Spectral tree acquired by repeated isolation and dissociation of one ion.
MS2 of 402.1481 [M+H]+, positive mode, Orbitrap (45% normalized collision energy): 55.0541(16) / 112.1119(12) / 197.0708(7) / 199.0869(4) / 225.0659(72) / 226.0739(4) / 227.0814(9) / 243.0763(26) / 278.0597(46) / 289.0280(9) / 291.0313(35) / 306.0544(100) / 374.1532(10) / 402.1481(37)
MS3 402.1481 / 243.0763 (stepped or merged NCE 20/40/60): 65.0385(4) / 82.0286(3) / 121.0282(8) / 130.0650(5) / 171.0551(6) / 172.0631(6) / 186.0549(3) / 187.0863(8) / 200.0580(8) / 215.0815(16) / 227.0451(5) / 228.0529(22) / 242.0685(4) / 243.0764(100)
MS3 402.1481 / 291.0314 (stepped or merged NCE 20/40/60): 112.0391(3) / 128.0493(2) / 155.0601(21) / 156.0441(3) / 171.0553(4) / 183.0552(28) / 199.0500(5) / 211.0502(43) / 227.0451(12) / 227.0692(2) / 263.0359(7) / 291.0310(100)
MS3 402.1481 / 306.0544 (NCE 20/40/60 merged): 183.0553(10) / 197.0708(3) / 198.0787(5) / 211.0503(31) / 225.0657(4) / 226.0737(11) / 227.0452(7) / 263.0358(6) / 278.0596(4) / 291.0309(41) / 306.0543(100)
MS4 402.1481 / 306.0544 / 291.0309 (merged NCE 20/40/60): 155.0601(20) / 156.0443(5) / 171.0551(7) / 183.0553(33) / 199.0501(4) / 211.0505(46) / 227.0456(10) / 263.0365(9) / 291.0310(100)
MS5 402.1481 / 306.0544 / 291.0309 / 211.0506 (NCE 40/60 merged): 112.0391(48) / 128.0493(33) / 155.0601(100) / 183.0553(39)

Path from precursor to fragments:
C20H24N3O4S+, minus C7H12 gives C13H12N3O4S+, minus CH3 gives C12H9N3O4S+, minus H2NO2S gives C12H7N2O2+
- What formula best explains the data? C20H23N3O4S
- What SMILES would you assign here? c1cc(S(=O)(=O)NC2CCCCCC2)cc2c1Oc1cccnc1N(C)C2=O
